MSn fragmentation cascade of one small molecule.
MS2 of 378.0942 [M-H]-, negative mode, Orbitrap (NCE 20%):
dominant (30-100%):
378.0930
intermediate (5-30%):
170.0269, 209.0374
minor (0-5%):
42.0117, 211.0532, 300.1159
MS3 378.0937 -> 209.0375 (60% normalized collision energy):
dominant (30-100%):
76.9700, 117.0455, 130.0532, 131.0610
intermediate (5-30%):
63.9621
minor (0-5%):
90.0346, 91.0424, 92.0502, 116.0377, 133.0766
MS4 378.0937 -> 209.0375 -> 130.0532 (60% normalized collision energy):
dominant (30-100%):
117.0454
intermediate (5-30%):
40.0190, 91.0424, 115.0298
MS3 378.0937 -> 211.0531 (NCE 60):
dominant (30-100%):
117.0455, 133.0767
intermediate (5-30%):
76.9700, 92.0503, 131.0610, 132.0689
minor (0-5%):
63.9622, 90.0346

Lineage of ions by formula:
C17H20N3O3S2- -(C8H11NOS)-> C9H9N2O2S- -(CH3O2S)-> C8H6N2-
C17H20N3O3S2- -(C8H9NOS)-> C9H11N2O2S-
Q: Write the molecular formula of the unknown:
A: C17H21N3O3S2
Q: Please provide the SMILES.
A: CCCc1cc(C(=O)NN=C(C)c2ccc(NS(C)(=O)=O)cc2)cs1
